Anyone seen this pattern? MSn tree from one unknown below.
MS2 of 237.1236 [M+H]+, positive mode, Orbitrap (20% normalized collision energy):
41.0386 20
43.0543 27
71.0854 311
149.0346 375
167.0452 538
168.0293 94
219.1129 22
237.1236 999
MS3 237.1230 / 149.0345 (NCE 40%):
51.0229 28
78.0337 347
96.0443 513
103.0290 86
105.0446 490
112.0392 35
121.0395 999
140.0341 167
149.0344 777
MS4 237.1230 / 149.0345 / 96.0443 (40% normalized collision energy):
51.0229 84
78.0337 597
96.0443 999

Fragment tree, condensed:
C12H17N2O3+, minus C5H12O gives C7H5N2O2+
1. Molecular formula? C12H16N2O3
2. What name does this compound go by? 6-[(2,2-dimethylpropyl)carbamoyl]pyridine-3-carboxylic acid
3. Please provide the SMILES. n1cc(C(=O)O)ccc1C(=O)NCC(C)(C)C
